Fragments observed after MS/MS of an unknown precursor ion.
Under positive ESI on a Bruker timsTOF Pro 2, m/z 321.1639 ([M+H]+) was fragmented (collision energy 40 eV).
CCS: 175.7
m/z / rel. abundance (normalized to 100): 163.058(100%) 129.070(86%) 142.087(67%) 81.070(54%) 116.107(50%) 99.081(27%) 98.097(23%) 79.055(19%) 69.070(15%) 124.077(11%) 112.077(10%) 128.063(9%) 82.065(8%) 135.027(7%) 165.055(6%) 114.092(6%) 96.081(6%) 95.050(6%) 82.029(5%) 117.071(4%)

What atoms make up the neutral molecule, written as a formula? C17H24N2O2S. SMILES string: O=C(NCC1SCCc2ccccc21)N1CCC(CO)CC1.
